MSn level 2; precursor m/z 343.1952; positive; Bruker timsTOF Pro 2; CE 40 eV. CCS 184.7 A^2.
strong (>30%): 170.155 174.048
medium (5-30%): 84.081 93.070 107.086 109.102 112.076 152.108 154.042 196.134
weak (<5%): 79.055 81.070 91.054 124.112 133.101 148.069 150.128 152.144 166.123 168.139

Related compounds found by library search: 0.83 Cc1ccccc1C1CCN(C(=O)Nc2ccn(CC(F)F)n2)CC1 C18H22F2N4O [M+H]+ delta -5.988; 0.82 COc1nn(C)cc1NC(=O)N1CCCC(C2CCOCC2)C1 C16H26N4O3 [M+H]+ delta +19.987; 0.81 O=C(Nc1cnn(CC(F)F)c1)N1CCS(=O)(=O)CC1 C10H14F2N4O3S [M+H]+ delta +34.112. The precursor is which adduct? [M+H]+. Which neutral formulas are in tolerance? C16H24F2N4O2 (+3.5 ppm), C18H30O4S (+4.2 ppm), C16H30N4S2 (-9.5 ppm); 37 CHNOPSFCl formulas within 10 ppm. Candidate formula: C16H24F2N4O2. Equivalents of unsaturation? 6. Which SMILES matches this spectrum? O1CCC(C2CCCN(C(=O)Nc3ccn(CC(F)F)n3)C2)CC1.
